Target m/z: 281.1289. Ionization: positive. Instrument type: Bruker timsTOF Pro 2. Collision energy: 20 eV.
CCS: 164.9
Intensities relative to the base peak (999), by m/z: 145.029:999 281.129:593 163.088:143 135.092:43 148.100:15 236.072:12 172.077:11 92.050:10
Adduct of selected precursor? [M+H]+
Which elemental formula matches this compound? C17H16N2O2
Product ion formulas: 163.088 C9H11N2O+; 145.029 C9H5O2+; 135.092 C8H11N2+
Groups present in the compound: amide; benzene ring; pyridine; furan
Any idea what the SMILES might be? CCN(Cc1ccccn1)C(=O)c1coc2ccccc12
